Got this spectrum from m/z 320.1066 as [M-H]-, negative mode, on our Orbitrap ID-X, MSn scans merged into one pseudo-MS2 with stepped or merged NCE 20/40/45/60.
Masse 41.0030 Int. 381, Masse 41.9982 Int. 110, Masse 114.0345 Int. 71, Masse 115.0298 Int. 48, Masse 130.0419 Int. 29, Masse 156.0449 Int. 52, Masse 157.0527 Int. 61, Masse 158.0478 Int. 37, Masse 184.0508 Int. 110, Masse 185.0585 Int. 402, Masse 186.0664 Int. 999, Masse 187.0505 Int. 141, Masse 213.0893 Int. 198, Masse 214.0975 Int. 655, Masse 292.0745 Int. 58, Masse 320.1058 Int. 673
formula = C15H19N3O3S
fragments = 214.0975 C12H12N3O-; 213.0893 C12H11N3O-; 186.0664 C10H8N3O-; 185.0585 C10H7N3O-; 184.0508 C10H6N3O-
rdbe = 8
smiles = CCCS(=O)(=O)Nc1cccc(-c2ccc(OCC)nn2)c1
